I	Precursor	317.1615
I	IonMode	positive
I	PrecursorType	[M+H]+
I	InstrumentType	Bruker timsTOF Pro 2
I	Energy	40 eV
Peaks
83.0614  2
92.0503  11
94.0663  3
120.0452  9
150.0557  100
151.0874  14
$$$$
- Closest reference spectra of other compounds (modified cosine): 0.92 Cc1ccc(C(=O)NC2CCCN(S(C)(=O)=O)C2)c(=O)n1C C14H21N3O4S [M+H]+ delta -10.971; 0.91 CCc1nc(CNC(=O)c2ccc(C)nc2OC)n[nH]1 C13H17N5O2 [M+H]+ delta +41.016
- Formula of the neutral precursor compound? C16H20N4O3
- Identify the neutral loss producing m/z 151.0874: C8H10N2O2
- Proper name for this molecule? 2-methoxy-6-methyl-N-[(2S,3S)-2-(1-methyl-1H-pyrazol-5-yl)oxolan-3-yl]pyridine-3-carboxamide
- Translate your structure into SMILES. COc1nc(C)ccc1C(=O)NC1CCOC1c1ccnn1C
